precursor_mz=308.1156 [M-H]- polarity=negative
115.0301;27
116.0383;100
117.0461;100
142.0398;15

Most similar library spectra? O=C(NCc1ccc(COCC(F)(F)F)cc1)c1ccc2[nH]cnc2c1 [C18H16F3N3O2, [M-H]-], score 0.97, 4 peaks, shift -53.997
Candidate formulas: C16H15N5O2 (+1.0 ppm), C15H19NO6 (+5.3 ppm), C9H20FN7S2 (+7.5 ppm); 31 CHNOPSFCl formulas within 10 ppm
Identify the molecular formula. C16H15N5O2
Which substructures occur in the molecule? amide, alcohol, benzene ring
SMILES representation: O=C(NCc1cccc(CO)c1)c1cccc(-n2cnnn2)c1
Compound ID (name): N-{[3-(hydroxymethyl)phenyl]methyl}-3-(1H-1,2,3,4-tetrazol-1-yl)benzamide
Which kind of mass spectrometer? Bruker timsTOF Pro 2
Collision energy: 60 eV
Collision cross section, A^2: 180.1
